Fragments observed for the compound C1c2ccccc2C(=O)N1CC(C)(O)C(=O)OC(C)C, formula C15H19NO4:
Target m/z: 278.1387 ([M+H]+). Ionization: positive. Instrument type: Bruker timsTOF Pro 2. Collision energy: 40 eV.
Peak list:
{"mz": [190.087, 172.077, 146.061, 134.061, 147.068, 148.076, 130.066, 119.050, 131.050, 91.055, 132.045, 144.082],
 "rel": [999, 444, 349, 294, 224, 204, 146, 113, 94, 82, 82, 65]}
